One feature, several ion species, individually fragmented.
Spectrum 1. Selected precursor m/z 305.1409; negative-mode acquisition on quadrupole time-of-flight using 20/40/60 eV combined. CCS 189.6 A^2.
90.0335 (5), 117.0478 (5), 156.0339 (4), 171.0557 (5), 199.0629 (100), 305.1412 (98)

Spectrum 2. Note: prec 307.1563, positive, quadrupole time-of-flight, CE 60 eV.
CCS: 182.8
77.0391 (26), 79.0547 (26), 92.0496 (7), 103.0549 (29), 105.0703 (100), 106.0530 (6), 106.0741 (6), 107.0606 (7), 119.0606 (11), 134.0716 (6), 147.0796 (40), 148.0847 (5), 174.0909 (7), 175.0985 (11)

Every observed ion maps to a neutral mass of 306.1482 from 305.1409 as [M-H]-; 306.1490 from 307.1563 as [M+H]+.
1. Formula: C18H18N4O
2. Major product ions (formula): from the [M+H]+ precursor, 175.0985 C9H11N4+, 105.0703 C8H9+, 103.0549 C8H7+, 79.0547 C6H7+, 77.0391 C6H5+
3. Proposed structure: c1(-c2cccc(NC(=O)C(C)c3ccccc3)c2)n[nH]c(C)n1
